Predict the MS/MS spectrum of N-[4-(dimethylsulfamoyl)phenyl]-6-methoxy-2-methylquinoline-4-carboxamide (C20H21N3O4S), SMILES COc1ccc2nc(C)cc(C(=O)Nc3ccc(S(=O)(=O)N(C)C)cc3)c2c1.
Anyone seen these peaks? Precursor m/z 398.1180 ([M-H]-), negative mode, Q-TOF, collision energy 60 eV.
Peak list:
117.0223:11 118.0298:13 142.0666:27 157.0537:100 172.0770:89 274.0759:21 275.0818:17 290.1069:18
